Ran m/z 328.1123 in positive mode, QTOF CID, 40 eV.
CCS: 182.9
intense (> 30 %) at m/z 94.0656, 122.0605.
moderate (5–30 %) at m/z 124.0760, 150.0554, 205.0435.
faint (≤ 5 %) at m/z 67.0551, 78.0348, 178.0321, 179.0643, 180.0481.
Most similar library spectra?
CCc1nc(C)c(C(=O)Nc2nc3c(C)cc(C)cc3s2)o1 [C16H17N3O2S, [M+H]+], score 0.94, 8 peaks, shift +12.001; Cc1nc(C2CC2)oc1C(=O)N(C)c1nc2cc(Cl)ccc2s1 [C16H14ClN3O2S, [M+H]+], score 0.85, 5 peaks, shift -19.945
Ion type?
[M+H]+
Formula:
C17H17N3O2S
Proposed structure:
Cc1cc(C)c2nc(NC(=O)c3oc(C4CC4)nc3C)sc2c1
Name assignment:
2-cyclopropyl-N-(4,6-dimethyl-1,3-benzothiazol-2-yl)-4-methyl-1,3-oxazole-5-carboxamide
